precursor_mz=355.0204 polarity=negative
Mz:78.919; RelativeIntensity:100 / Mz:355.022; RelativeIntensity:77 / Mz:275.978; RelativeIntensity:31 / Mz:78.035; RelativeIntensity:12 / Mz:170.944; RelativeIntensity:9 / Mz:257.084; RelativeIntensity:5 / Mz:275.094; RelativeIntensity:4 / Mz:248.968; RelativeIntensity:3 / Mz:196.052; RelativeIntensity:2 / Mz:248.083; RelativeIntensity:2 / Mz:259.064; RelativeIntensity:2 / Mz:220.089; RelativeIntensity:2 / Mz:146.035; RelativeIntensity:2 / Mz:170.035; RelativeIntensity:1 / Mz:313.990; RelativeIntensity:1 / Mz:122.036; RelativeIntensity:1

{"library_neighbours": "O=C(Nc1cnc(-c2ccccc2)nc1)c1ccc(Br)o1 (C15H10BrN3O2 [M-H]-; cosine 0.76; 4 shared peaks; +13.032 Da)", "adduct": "[M-H]-", "formula": "C16H13BrN4O", "fragments": "275.978 C11H7BrN3O-; 275.094 C16H11N4O-; 257.084 C16H9N4-; 78.919 Br-; 78.035 C5H4N-", "neutral_losses": "BrH (hydrogen bromide) to 275.094", "groups": "amide, benzene ring, pyridine, pyrazole, aryl bromide", "smiles": "c1ccc(-n2nc(C)cc2NC(=O)c2cccnc2)cc1Br", "instrument": "Bruker timsTOF Pro 2", "collision_energy": "40 eV", "ccs": "174.3"}
